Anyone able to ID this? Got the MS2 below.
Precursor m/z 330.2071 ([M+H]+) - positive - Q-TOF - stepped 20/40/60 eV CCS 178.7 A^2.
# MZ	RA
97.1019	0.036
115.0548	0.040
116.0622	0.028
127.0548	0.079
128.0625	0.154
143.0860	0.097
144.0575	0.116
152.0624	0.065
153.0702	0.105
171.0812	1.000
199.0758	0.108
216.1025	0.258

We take [M+H]+, so the intact neutral weighs 330.2071 - 1.0073 = 329.1998 Da.
10 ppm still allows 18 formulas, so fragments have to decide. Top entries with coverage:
C11H29FN5O3P +1.9 ppm, 78%
C20H27NO3 +2.2 ppm, 100%
C10H25F2N7O3 +3.4 ppm, 77%
Note: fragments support C20H27NO3 best. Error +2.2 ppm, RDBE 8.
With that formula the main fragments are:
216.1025 C13H14NO2+, loss of C7H14O
199.0758 C13H11O2+, loss of C7H17NO
171.0812 C12H11O+, loss of C8H17NO2
153.0702 C12H9+, loss of C8H19NO3
152.0624 C12H8+, loss of C8H20NO3
144.0575 C10H8O+, loss of C10H20NO2
143.0860 C11H11+, loss of C9H17NO3
128.0625 C10H8+, loss of C10H20NO3
127.0548 C10H7+, loss of C10H21NO3
Each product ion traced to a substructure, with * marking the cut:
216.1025 *NC(=O)C(C)Oc1cccc2ccccc12
199.0758 *C(=O)C(C)Oc1cccc2ccccc12
171.0812 *C(C)Oc1cccc2ccccc12
144.0575 *Oc1cccc2ccccc12
Hence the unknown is CCC(CC)(CCO)NC(=O)C(C)Oc1cccc2ccccc12, corresponding to C20H27NO3.
